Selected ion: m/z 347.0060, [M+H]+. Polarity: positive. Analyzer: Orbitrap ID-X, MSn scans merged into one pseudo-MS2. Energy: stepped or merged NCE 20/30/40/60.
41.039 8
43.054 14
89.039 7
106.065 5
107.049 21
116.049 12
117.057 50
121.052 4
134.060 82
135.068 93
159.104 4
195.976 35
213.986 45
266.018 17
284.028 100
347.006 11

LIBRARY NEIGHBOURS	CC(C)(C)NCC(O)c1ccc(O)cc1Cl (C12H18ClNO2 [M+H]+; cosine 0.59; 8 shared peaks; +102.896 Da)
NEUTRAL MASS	345.9987
FORMULA	C12H15BrN2O3S
SMILES	CC(C)C(=O)N1CCc2cc(Br)c(S(N)(=O)=O)cc21
